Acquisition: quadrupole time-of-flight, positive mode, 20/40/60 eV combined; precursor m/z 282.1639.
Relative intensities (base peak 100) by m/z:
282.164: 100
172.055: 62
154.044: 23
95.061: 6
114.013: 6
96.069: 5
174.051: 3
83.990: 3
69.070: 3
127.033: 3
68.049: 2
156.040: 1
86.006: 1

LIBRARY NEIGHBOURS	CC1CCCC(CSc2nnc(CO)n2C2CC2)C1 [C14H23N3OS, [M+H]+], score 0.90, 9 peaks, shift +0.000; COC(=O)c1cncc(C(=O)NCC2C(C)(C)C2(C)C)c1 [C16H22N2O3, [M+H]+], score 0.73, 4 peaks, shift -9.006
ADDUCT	[M+H]+
FORMULA	C14H23N3OS
SMILES	OCc1nnc(SCC2CCCCCC2)n1C1CC1
